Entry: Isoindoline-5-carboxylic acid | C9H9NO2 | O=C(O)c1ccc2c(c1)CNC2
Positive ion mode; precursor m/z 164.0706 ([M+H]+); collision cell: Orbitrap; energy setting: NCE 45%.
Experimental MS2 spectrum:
strong (>30%): 91.0540 [C7H7+] 93.0697 [C7H9+] 95.0490 [C6H7O+] 119.0490 [C8H7O+] 164.0708 [C9H10NO2+]
medium (5-30%): 77.0383 [C6H5+] 107.0490 [C7H7O+] 109.0646 [C7H9O+] 118.0650 [C8H8N+] 135.0440 [C8H7O2+] 137.0597 [C8H9O2+]
weak (<5%): 53.0384 146.0601 [C9H8NO+]
